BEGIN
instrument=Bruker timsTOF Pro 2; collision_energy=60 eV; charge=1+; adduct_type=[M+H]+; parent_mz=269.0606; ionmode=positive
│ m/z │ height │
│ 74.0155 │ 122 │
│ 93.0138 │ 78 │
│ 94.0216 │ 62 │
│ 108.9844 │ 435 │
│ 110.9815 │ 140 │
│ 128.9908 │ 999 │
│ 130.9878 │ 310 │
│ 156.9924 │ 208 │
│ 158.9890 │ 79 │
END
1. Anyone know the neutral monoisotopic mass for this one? 268.0527
2. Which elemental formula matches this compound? C11H10ClFN4O
3. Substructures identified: amide; benzene ring; aryl fluoride; aryl chloride
4. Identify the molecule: 3-chloro-N-(1,3-dimethyl-1H-1,2,4-triazol-5-yl)-4-fluorobenzamide
5. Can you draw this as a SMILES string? Fc1ccc(C(=O)Nc2nc(C)nn2C)cc1Cl
